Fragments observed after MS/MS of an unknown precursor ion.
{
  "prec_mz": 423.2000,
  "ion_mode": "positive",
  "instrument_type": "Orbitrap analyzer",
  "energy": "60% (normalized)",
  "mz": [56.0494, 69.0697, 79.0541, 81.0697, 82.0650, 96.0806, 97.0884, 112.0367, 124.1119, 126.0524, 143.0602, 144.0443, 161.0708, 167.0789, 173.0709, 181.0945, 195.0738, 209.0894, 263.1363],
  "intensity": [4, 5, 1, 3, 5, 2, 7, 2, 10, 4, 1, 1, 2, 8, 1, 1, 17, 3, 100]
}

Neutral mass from [M+H]+: 423.2000 - 1.0073 = 422.1927 Da.
Of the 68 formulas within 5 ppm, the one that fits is C21H25F3N4O2 (-0.6 ppm, RDBE 10).
Product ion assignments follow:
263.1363 C12H18F3N2O+, loss of C9H8N2O
195.0738 C7H10F3N2O+, loss of C14H16N2O
167.0789 C6H10F3N2+, loss of C15H16N2O2
124.1119 C8H14N+, loss of C13H12F3N3O2
97.0884 C6H11N+, loss of C15H15F3N3O2
The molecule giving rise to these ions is Cc1nc2ccccc2c(=O)n1CC1CCN(C2CCN(CC(F)(F)F)C2=O)CC1 (C21H25F3N4O2).
